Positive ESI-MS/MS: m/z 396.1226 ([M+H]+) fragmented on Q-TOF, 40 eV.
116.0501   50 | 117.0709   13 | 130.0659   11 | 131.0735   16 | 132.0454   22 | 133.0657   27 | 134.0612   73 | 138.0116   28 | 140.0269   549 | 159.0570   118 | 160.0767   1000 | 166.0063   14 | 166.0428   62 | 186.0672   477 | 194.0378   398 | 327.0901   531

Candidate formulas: C20H18ClN5O2 (+1.1 ppm), C26H18FNS (+2.3 ppm), C13H23ClN5O5P (+7.1 ppm); 149 CHNOPSFCl formulas within 10 ppm
From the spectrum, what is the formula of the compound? C20H18ClN5O2
Q: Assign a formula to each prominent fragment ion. 327.0901 C18H16ClN2O2+, 160.0767 C10H10NO+, 140.0269 C7H7ClN+
Proposed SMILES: O=C(NC1CCN(c2ccc(Cl)cc2)C1=O)c1ccccc1Cn1cncn1
